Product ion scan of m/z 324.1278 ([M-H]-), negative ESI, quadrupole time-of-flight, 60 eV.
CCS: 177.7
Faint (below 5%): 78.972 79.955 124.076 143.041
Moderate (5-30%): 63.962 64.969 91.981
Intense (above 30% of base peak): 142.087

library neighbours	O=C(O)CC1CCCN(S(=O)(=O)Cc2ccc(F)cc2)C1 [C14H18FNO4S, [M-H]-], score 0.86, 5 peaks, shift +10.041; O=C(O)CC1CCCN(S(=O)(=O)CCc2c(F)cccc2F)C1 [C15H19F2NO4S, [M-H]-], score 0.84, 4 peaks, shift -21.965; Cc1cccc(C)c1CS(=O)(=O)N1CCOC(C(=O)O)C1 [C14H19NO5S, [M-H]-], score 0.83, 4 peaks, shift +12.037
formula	C16H23NO4S
name	2-{1-[(4-ethylphenyl)methanesulfonyl]piperidin-3-yl}acetic acid
smiles	CCc1ccc(CS(=O)(=O)N2CCCC(CC(=O)O)C2)cc1
